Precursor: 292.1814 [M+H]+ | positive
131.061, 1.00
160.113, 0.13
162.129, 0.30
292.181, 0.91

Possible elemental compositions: C19H21N3 (+2.0 ppm), C14H27FNO2P (-7.6 ppm), C15H27ClFNO (-8.2 ppm); 11 CHNOPSFCl formulas within 10 ppm
Molecular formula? C19H21N3
Calculated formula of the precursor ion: C19H22N3+
What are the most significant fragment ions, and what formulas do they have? 162.129 C11H16N+; 160.113 C11H14N+; 131.061 C8H7N2+
What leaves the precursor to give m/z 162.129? C8H6N2
RDBE: 11
Suggested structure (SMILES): c1cc(CN2CCC(c3ccccc3C)C2)cc2[nH]ncc12
Instrument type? Bruker timsTOF Pro 2
Energy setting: 20 eV
CCS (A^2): 177.7
